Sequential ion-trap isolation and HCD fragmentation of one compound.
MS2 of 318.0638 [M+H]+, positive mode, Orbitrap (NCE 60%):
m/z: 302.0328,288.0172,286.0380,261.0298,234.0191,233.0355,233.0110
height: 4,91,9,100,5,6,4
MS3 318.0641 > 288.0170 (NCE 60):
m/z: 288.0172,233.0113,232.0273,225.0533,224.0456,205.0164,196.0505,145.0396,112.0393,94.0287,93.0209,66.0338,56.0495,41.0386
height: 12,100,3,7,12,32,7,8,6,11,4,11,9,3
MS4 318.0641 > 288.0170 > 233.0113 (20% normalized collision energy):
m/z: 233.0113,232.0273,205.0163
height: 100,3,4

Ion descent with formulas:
C15H13ClN3O3+ -(C2H6)-> C13H7ClN3O3+ -(C2HNO)-> C11H6ClN2O2+
Formula	C15H12ClN3O3
Smiles	COc1c(Cl)cc(-c2nc3ncccc3o2)cc1NC(C)=O
Name	N-(3-chloro-2-methoxy-5-[1,3]oxazolo[4,5-b]pyridin-2-ylphenyl)acetamide
